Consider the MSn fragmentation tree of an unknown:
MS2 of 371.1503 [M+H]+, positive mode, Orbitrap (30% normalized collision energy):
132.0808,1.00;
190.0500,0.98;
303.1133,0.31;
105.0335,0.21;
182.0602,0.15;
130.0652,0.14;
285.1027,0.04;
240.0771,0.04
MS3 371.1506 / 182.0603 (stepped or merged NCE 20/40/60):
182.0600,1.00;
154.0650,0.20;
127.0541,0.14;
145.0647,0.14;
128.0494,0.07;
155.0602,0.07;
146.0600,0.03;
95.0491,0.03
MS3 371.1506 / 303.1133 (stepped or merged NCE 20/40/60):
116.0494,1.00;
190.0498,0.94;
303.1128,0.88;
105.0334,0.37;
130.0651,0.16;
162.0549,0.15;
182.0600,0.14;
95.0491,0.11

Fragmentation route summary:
C22H19N4O2+, minus C3H4N2 gives C19H15N2O2+
formula: C22H18N4O2
smiles: O=C(c1coc(-c2ccccc2)n1)N1CC(n2cccn2)Cc2ccccc21
